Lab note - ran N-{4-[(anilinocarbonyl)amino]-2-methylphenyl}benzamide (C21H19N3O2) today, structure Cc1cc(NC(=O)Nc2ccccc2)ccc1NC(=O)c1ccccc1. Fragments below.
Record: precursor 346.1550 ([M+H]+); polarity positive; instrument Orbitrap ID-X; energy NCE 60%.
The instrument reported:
105.033 100
94.065 73
95.049 22
106.065 21
121.076 12
147.055 6
77.038 4
253.097 3
